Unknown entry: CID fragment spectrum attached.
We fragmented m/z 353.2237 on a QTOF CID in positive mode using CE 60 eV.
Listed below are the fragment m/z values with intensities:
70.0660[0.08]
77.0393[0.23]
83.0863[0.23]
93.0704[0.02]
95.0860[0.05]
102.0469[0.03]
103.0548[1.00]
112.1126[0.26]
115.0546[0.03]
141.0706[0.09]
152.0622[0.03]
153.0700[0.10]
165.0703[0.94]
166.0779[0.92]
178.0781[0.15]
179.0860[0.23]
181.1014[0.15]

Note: [M+H]+ assumed; M = 353.2237 - 1.0073 = 352.2164 Da.
Searched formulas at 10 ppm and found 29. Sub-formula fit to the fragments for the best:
C22H28N2O2 +3.8 ppm, 100%
C12H26F2N8O2 +5.0 ppm, 46%
C17H26F2N6 -6.5 ppm, 74%
C27H28 -7.6 ppm, 93%
C15H25FN8O +8.2 ppm, 69%
For C22H28N2O2, m/z 112.1126 corresponds to C7H14N+; C27H28 offers no such fragment.
Best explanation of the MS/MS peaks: C22H28N2O2 (+3.8 ppm, RDBE 10).
My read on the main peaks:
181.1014 C14H13+, loss of C8H16N2O2
179.0860 C14H11+, loss of C8H18N2O2
178.0781 C14H10+, loss of C8H19N2O2
112.1126 C7H14N+, loss of C15H15NO2
103.0548 C8H7+, loss of C14H22N2O2
83.0863 C6H11+, loss of C16H18N2O2
77.0393 C6H5+, loss of C16H24N2O2; phenyl
Substructures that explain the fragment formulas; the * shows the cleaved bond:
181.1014 *C(Cc1ccccc1)c1ccccc1
179.0860 *C(Cc1ccccc1)c1ccccc1
112.1126 *N1CCCC(*)(C)CC1
Answer: C22H28N2O2, CC1(O)CCCN(C(=O)NC(Cc2ccccc2)c2ccccc2)CC1
